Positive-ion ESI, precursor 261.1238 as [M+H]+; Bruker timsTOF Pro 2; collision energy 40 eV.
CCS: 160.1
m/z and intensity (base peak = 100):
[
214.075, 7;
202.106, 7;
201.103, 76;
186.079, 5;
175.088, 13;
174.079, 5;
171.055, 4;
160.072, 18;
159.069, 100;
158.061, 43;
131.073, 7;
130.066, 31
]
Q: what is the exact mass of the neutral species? 260.1161. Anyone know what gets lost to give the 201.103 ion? C2H4O2. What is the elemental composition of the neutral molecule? C14H16N2O3. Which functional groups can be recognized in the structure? amide, methoxy, benzene ring, pyridine. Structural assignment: COC(C)C(=O)Nc1cccc2c(=O)n(C)ccc12.
